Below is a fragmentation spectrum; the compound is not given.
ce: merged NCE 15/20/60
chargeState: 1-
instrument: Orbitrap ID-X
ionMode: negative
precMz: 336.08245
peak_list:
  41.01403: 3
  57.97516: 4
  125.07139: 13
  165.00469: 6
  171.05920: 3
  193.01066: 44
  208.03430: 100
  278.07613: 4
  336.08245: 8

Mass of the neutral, [M-H]- basis: 336.08245 + 1.0073 = 337.0897 Da
Candidate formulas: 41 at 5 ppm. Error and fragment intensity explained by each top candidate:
C15H16FN3O3S +0.3 ppm, 100%
C10H17ClFN7OS +2.8 ppm, 100%
C12H17F2N3O4S -3.1 ppm, 100%
Tied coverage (C15H16FN3O3S / C12H17F2N3O4S). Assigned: C15H16FN3O3S | +0.3 ppm | RDBE 9
Explaining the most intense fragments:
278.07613 C13H13FN3OS-, loss of C2H2O2
208.03430 C9H7FN3S-, loss of C6H8O3
Parts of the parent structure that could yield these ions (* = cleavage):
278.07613 *Sc1nnc(-c2ccc(F)cc2)n1CC1CCCO1
The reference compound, c1cc(F)ccc1-c1nnc(SCC(=O)O)n1CC1CCCO1, has the formula C15H16FN3O3S.
